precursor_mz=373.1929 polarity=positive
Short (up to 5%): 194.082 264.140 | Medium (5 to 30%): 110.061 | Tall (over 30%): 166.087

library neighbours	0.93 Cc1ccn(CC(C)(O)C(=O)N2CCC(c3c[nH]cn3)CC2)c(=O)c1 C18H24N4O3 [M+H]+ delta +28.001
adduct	[M+H]+
neutral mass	372.1849
formula	C21H25FN2O3
precursor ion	C21H26FN2O3+
groups	amide, alcohol, benzene ring, pyridine, piperidine, aryl fluoride
name	1-{3-[4-(2-fluorophenyl)piperidin-1-yl]-2-hydroxy-2-methyl-3-oxopropyl}-4-methyl-1,2-dihydropyridin-2-one
smiles	Cc1ccn(CC(C)(O)C(=O)N2CCC(c3ccccc3F)CC2)c(=O)c1
instrument	Bruker timsTOF Pro 2
collision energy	40 eV
ccs	188.1
